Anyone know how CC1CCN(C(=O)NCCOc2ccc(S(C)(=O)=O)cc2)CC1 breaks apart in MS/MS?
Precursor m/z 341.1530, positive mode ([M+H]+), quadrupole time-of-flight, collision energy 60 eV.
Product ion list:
* 169.1343;35
* 126.0919;26
* 100.1128;100
* 98.0971;19
* 97.0653;14
* 94.0419;11
* 84.0810;35
* 83.0856;40
Ion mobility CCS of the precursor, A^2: 189.0
